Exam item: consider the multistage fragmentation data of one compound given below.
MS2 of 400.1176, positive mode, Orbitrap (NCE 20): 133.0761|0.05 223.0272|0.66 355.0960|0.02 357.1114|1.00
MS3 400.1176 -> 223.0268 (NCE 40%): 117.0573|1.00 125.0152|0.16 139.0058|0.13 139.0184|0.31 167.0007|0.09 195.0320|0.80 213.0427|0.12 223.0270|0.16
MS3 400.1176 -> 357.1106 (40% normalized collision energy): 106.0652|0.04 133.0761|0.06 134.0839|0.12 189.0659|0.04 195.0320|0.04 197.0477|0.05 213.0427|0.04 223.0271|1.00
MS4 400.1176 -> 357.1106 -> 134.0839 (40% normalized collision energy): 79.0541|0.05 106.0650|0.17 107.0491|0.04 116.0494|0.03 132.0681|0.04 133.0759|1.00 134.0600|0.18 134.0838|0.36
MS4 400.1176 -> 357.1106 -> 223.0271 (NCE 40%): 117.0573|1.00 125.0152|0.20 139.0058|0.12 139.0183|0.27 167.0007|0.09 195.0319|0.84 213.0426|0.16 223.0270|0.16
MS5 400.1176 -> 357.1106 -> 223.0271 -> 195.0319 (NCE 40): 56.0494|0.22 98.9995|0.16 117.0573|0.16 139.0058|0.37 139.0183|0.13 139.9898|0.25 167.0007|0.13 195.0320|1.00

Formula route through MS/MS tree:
C19H19ClN5O3+ -(C9H11N3O)-> C10H8ClN2O2+
C19H19ClN5O3+ -(CHNO)-> C18H18ClN4O2+ -(C10H8ClN2O2)-> C8H10N2+
C19H19ClN5O3+ -(CHNO)-> C18H18ClN4O2+ -(C8H10N2)-> C10H8ClN2O2+ -(CO)-> C9H8ClN2O+
{"adduct": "[M+H]+", "formula": "C19H18ClN5O3", "smiles": "NC(=O)N1CCc2cc(NC(=O)c3cc(N4CCNC4=O)ccc3Cl)ccc21"}
